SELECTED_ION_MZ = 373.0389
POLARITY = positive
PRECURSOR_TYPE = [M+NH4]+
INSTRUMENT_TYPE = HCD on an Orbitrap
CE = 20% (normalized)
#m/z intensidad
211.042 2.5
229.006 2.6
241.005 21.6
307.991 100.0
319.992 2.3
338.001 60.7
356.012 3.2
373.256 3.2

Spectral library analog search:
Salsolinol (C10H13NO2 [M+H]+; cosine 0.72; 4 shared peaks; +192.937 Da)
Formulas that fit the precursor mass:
C17H7F2N3S2 (+0.4 ppm), C12H15Cl2NO5S (+0.8 ppm), C17H7FNO5P (+1.4 ppm), C10H6ClN7O6 (-4.9 ppm); 63 CHNOPSFCl formulas within 5 ppm
Give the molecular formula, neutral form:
C12H15Cl2NO5S
Any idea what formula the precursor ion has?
C12H19Cl2N2O5S+
Which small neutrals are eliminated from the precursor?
H3N (ammonia from the adduct) to 356.012
Structure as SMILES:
CS(=O)(=O)c1ccc(C(O)C(CO)NC(=O)C(Cl)Cl)cc1
Any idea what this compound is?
thiamphenicol
